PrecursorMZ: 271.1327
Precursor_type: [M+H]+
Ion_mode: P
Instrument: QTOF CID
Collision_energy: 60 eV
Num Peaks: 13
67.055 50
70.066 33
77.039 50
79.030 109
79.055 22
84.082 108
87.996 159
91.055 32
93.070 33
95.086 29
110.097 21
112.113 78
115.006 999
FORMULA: C12H19ClN4O
SMILES: NCCC1CCCCN1C(=O)Cn1cc(Cl)cn1
